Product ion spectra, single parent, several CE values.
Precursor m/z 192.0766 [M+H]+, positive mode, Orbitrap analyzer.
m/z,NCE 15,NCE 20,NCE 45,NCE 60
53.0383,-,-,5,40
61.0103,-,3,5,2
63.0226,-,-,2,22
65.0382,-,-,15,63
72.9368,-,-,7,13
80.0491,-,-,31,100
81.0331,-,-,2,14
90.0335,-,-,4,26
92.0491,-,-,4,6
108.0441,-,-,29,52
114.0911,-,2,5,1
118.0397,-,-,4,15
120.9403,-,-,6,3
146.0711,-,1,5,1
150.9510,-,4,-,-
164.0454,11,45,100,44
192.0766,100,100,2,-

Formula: C9H9N3O2
Smiles: CCn1nnc2cc(C(=O)O)ccc21
